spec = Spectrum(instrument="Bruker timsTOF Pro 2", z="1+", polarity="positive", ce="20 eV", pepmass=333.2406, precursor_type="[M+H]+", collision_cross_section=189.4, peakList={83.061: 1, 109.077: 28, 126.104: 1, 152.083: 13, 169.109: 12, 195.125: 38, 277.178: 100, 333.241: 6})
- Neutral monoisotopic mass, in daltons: 332.2325
- Which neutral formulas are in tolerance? C17H28N6O (+2.6 ppm), C12H28F4N6 (+6.5 ppm), C16H32N2O5 (+6.6 ppm), C14H32N6OS (-7.5 ppm), C18H33FO4 (-8.9 ppm); 14 CHNOPSFCl formulas within 10 ppm
- State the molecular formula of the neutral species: C17H28N6O
- What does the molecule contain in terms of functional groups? urea, pyrazole
- Canonical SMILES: CCCn1cc(NC(=O)NC(C)c2cn(C(C)(C)C)nc2C)cn1
